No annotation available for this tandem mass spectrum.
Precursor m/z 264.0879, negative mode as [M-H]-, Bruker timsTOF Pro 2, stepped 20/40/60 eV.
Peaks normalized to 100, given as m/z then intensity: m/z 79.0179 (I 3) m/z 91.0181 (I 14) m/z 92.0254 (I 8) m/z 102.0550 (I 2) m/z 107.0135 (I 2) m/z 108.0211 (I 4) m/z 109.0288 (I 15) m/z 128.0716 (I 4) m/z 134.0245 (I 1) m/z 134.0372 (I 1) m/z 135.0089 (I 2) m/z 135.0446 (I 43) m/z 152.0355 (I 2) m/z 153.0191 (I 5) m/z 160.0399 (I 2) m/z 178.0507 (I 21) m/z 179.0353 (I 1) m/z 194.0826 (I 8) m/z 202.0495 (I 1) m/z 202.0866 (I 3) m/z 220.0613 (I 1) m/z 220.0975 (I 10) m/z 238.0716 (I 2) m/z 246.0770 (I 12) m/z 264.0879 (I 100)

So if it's [M-H]-, the molecule itself is 264.0879 + 1.0073 = 265.0952 Da.
Considering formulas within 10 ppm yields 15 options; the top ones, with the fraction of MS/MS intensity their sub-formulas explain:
C13H15NO5 +0.6 ppm, 100%
C11H17F2NO2S +1.4 ppm, 96%
C14H11N5O -4.5 ppm, 71%
C7H16N5O4P +4.5 ppm, 98%
C11H12FN5O2 -8.8 ppm, 86%
Scoring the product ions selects C13H15NO5 (mass error +0.6 ppm, RDBE 7).
Sub-formulas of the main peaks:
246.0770 C13H12NO4-, loss of water (H2O)
178.0507 C9H8NO3-, loss of C4H6O2
135.0446 C8H7O2-, loss of C5H7NO3
109.0288 C6H5O2-, loss of C7H9NO3
91.0181 C6H3O-, loss of C7H11NO4
Putative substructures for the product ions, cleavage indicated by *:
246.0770 *C(=O)CCCNC(=O)c1cccc2c1OCCO2
178.0507 *NC(=O)c1cccc2c1OCCO2
135.0446 *c1cccc2c1OCCO2
Best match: O=C(O)CCCNC(=O)c1cccc2c1OCCO2 [C13H15NO5]
